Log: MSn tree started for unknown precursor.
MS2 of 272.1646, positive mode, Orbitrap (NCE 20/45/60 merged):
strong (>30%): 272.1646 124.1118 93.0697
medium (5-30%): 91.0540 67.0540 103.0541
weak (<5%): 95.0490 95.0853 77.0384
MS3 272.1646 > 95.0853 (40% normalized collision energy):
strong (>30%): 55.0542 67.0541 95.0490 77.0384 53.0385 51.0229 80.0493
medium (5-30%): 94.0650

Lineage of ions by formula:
C17H22NO2+ -(C10H11NO2)-> C7H11+
1. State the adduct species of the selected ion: [M+H]+
2. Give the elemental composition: C17H21NO2
3. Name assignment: Atropamine (Apoatropin)
4. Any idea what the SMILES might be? C=C(C(=O)OC1CC2CCC(C1)N2C)c1ccccc1
